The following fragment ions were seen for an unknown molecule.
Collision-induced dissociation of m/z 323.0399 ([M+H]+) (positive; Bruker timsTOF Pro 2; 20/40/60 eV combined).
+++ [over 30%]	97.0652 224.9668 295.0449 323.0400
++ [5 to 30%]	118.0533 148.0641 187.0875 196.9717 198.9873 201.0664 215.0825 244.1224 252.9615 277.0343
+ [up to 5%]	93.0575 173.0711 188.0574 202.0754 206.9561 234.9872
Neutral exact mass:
322.0317
Q: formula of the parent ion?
C14H16BrN2O2+
Determine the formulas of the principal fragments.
295.0449 C13H16BrN2O+, 244.1224 C14H16N2O2+, 224.9668 C8H6BrN2O+, 215.0825 C12H11N2O2+, 198.9873 C7H8BrN2+, 196.9717 C7H6BrN2+, 118.0533 C7H6N2+, 97.0652 C6H9O+
Which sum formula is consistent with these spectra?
C14H15BrN2O2
Q: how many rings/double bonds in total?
8
Notes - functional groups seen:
amide; lactam; benzene ring; aryl bromide
Top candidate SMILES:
CCC1CC1C(=O)N1CC(=O)Nc2cc(Br)ccc21
